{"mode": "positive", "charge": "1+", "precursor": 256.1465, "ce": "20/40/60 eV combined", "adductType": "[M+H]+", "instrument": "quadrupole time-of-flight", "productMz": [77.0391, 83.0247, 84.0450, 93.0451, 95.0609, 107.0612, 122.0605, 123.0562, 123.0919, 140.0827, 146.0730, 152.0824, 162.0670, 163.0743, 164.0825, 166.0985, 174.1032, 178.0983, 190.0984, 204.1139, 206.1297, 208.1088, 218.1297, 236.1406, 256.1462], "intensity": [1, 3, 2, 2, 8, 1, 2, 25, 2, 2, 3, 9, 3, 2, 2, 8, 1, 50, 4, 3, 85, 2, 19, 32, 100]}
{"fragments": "236.1406 C12H18N3O2+; 152.0824 C7H10N3O+; 95.0609 C5H7N2+", "neutral_losses": "FH (hydrogen fluoride) to 236.1406", "formula": "C12H18FN3O2", "groups": "alcohol; methoxy; aniline nitrogen; piperidine; pyrimidine", "smiles": "COc1cc(C)nc(N2CCCC(F)(CO)C2)n1"}
